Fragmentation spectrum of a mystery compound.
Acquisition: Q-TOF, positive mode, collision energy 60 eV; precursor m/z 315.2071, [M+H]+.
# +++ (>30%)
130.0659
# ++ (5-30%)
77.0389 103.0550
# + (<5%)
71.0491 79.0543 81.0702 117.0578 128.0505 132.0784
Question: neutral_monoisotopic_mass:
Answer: 314.1994
Question: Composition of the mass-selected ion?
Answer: C19H27N2O2+
Question: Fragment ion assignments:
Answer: 130.0659 C9H8N+; 128.0505 C9H6N+; 81.0702 C6H9+; 77.0389 C6H5+
Question: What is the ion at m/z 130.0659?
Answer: C9H8N+
Question: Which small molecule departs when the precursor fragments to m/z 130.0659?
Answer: C10H19NO2
Question: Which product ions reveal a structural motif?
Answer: 130.0659 = indolylmethyl (quinolinium), 77.0389 = phenyl
Question: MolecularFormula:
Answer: C19H26N2O2
Question: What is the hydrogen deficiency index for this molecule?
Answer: 8
Question: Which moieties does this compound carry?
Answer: amide, benzene ring, indole
Question: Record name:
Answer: N-[2-(5,5-dimethyloxan-2-yl)ethyl]-2-(1H-indol-3-yl)acetamide
Question: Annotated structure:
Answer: CC1(C)CCC(CCNC(=O)Cc2c[nH]c3ccccc23)OC1
